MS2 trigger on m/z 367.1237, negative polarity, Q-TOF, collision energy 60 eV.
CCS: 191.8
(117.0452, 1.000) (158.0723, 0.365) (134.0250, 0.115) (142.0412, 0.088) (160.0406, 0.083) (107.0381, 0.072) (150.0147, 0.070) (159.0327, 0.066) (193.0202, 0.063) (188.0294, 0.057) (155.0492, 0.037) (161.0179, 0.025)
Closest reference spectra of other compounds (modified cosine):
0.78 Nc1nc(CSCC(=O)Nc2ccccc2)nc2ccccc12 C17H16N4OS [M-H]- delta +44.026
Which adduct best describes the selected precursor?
[M-H]-
Monoisotopic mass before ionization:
368.1307
Q: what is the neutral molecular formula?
C19H20N4O2S
What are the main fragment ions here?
158.0723 C9H8N3-; 142.0412 C8H4N3-; 134.0250 C7H4NO2-
Which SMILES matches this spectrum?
c1cc(NC(=O)C(C)SCc2nc(N)c3ccccc3n2)ccc1OC
Assigned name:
2-{[(4-aminoquinazolin-2-yl)methyl]sulfanyl}-N-(4-methoxyphenyl)propanamide
